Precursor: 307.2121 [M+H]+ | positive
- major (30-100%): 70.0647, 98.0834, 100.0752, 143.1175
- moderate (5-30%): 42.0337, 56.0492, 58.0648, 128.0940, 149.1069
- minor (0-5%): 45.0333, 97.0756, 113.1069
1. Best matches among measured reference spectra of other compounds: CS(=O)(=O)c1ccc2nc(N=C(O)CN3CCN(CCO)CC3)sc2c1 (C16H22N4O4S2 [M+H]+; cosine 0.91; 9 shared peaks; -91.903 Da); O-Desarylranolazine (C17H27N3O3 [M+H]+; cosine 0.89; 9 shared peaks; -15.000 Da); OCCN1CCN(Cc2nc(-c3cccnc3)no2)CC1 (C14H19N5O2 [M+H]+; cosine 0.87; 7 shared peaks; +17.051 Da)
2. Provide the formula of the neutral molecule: C16H26N4O2
3. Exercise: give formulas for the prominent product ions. 149.1069 C9H13N2+, 143.1175 C7H15N2O+, 128.0940 C6H12N2O+, 100.0752 C5H10NO+, 98.0834 C5H10N2+, 70.0647 C4H8N+, 58.0648 C3H8N+, 56.0492 C3H6N+
4. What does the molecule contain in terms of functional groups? amide, alcohol, tertiary amine, aniline nitrogen, benzene ring, piperazine
5. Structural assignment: N(C)(C)c1ccc(NC(=O)CN2CCN(CCO)CC2)cc1
6. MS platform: Orbitrap ID-X
7. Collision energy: NCE 60%
